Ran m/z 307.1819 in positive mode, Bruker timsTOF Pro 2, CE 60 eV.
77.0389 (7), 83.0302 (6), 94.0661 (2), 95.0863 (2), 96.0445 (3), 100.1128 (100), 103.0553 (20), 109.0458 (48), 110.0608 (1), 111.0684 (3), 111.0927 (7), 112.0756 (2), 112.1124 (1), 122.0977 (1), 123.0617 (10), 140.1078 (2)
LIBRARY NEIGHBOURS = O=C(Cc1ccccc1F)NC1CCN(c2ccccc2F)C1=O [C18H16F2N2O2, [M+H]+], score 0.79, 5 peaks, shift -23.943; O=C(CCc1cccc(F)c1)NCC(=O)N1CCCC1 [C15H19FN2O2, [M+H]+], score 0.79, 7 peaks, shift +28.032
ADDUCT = [M+H]+
CANDIDATE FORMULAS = C18H27O2P (-0.8 ppm), C17H23FN2O2 (+0.9 ppm), C14H24F2N2O3 (-2.9 ppm), C12H23F5N2O (+5.1 ppm), C12H26N4O3S (+6.7 ppm); 17 CHNOPSFCl formulas within 10 ppm
FORMULA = C17H23FN2O2
FRAGMENTS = 123.0617 C8H8F+; 111.0927 C6H11N2+; 109.0458 C7H6F+; 100.1128 C6H14N+; 77.0389 C6H5+
SMILES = CCC1(CC)CNC(=O)C1NC(=O)CCc1ccc(F)cc1
